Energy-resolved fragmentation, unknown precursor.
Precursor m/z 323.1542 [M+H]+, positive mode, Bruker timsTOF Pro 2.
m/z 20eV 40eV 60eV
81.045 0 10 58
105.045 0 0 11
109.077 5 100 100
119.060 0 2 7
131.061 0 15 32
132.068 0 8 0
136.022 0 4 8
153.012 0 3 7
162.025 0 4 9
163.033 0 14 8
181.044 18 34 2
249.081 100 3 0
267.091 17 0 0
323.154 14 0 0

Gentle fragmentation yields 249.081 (C11H13N4OS+) as the main ion, while stronger fragmentation makes 109.077 (C6H9N2+) the main ion.
Label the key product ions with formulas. 267.091 C11H15N4O2S+, 249.081 C11H13N4OS+, 181.044 C8H9N2OS+, 163.033 C8H7N2S+, 131.061 C8H7N2+, 109.077 C6H9N2+, 105.045 C6H5N2+, 81.045 C4H5N2+. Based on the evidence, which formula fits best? C15H22N4O2S. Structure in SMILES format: CC(C)(C)S(=O)(=O)c1ccc(NCCCn2cccn2)cn1.
